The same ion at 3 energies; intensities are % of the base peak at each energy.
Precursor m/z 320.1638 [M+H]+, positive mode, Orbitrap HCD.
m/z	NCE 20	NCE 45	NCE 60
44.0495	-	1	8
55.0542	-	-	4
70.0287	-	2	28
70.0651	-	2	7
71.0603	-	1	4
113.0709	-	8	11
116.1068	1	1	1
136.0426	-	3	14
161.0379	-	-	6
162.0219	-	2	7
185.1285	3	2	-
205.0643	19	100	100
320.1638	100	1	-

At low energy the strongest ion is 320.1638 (C13H26N3O4S+), but at high energy 205.0643 (C7H13N2O3S+) outgrows it.
Product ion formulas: 205.0643 C7H13N2O3S+; 136.0426 C4H10NO2S+; 113.0709 C5H9N2O+; 70.0287 C3H4NO+
Molecular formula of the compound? C13H25N3O4S
Structure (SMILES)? C1CN(CCNC(=O)N2CCS(=O)(=O)CC2)C(C)(C)CO1
